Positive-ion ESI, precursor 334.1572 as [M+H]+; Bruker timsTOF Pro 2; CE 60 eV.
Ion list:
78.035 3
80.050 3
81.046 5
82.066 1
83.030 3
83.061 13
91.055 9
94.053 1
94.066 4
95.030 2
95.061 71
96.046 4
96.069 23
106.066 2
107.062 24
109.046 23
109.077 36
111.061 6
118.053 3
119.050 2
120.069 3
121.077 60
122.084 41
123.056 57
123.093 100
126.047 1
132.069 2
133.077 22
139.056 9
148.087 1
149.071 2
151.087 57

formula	C17H20FN3O3
smiles	Cc1ccc(F)c(OCC(=O)NC2(c3nc(C)c[nH]3)CCOC2)c1
